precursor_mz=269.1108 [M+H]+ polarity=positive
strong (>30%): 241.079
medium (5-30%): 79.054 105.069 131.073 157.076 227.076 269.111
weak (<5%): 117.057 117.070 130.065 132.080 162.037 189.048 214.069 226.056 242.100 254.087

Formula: C16H16N2S
Precursor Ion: C16H17N2S+
Fragments: 241.079 C14H13N2S+; 226.056 C13H10N2S+; 79.054 C6H7+
Rdbe: 10
Class: Imidazoles
Groups: benzene ring; imidazole; thiazole
Smiles: Cc1ccc(-c2cn3c4c(sc3n2)CCCC4)cc1
Name: Pifithrin-Beta
Instrument: Orbitrap ID-X
Collision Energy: 60% (normalized)
